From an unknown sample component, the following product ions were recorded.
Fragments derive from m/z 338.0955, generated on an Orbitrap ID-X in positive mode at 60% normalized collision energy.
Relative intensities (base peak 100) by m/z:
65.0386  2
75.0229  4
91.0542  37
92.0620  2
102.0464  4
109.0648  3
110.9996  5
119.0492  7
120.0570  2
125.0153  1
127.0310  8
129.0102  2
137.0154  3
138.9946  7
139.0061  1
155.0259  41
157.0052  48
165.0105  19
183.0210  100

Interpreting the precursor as [M+H]+ gives M = 338.0955 - 1.0073, i.e. 337.0882 Da.
5 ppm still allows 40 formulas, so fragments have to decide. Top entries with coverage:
C17H17ClFNO3 +0.4 ppm, 100%
C12H14F3N3O5 -1.0 ppm, 100%
C15H13F2N3O4 +2.4 ppm, 100%
C20H16ClNO2 +3.8 ppm, 100%
Fragment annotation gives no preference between C17H17ClFNO3 and C12H14F3N3O5; C17H17ClFNO3 is the formula (+0.4 ppm, RDBE 9).
Product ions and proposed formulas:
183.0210 C9H8ClO2+, loss of C8H10FNO
165.0105 C9H6ClO+, loss of C8H12FNO2
157.0052 C7H6ClO2+, loss of C10H12FNO
155.0259 C8H8ClO+, loss of C9H10FNO2
91.0542 C7H7+, loss of C10H11ClFNO3; benzyl/tropylium
Q: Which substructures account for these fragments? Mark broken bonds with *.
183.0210 *Cc1cc(Cl)c2c(c1)OCCO2
Correct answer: OC(CNCc1cc(Cl)c2c(c1)OCCO2)c1ccccc1F with formula C17H17ClFNO3
